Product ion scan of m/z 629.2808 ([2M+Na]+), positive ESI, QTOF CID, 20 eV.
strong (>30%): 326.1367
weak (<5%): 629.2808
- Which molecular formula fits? C17H21NO4
- Identify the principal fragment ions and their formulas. 326.1367 C17H21NNaO4+
